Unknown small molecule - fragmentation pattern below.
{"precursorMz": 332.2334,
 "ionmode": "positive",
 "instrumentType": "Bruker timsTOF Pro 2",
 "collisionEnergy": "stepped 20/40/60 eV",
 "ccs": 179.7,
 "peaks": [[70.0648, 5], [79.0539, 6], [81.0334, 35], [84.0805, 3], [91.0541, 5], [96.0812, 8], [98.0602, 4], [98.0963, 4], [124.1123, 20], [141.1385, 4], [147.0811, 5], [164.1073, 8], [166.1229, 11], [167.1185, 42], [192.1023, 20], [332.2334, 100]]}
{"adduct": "[M+H]+", "neutral_mass": "331.2260", "precursor_ion": "C19H30N3O2+", "formula": "C19H29N3O2", "rdbe": "7", "groups": "tertiary amine; urea; piperidine; furan", "smiles": "C1CCCCN(C(=O)NC2CCN(C3CC3)CC2)C1c1ccco1"}
